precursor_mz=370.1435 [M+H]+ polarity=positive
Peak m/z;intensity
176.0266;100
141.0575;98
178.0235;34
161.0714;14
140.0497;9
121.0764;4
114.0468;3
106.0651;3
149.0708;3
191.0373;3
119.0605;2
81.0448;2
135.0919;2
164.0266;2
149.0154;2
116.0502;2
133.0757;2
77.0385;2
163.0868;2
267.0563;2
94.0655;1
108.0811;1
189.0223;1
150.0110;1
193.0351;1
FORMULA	C19H20ClN5O
NAME	5-({[(6-chloroquinolin-8-yl)methyl]amino}methyl)-4H,5H,6H,7H-pyrazolo[1,5-a]pyridine-3-carboxamide
SMILES	NC(=O)c1cnn2c1CC(CNCc1cc(Cl)cc3cccnc13)CC2
INSTRUMENT	Bruker timsTOF Pro 2
COLLISION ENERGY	60 eV
CCS	182.4
